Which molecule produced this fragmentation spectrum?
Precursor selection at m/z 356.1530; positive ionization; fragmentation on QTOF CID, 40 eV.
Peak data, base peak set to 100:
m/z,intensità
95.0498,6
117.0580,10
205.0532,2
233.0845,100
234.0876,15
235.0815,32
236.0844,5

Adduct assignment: [M+H]+. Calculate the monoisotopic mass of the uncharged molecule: 355.1451. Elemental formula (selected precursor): C20H23ClN3O+. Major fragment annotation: 233.0845 C13H14ClN2+, 117.0580 C8H7N+, 95.0498 C6H7O+. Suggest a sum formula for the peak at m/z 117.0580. C8H7N+. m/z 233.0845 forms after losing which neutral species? C7H9NO. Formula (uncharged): C20H22ClN3O. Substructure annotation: amide; benzene ring; imidazole; aryl chloride; alkyne. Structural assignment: CC(C)C#CC(=O)N1CC(C)(C)C1c1nccn1-c1cccc(Cl)c1.
